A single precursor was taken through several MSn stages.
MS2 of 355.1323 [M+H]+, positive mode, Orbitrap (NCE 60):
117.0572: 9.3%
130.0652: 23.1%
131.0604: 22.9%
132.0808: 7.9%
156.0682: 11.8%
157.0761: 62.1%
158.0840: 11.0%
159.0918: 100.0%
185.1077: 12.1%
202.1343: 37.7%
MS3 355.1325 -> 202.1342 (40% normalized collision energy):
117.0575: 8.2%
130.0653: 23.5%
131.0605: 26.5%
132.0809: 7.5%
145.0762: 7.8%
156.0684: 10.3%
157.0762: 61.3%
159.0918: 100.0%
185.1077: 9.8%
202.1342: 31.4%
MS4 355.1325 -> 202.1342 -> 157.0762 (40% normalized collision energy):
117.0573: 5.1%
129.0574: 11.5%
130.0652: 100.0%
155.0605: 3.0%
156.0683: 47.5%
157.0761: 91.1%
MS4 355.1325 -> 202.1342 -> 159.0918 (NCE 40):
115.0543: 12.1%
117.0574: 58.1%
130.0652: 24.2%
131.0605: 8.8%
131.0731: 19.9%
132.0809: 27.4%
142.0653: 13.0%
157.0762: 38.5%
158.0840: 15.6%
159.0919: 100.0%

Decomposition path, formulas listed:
C19H20ClN4O+ -(C7H4ClNO)-> C12H16N3+ -(C2H7N)-> C10H9N2+
C19H20ClN4O+ -(C7H4ClNO)-> C12H16N3+ -(C2H5N)-> C10H11N2+
Question: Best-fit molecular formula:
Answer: C19H19ClN4O
Question: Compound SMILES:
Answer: O=C(Nc1ccc(Cl)cc1)N1CCN(c2cccc3[nH]ccc23)CC1
